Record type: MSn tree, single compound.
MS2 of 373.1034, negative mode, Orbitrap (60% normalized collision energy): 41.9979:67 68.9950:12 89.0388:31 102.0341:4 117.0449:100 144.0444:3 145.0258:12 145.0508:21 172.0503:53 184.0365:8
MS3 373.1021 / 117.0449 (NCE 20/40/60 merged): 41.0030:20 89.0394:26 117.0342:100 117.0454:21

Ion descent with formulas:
C17H12F3N6O-, minus C10H7F3N4O gives C7H5N2-
adduct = [M-H]-
formula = C17H13F3N6O
smiles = n1c(-c2ccccc2)nnn1CC(=O)NN=Cc1ccccc1C(F)(F)F
